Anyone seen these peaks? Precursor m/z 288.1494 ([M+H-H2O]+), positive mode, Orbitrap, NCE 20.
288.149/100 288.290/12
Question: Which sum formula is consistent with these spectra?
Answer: C19H19N3O
Question: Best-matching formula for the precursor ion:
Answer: C19H18N3+
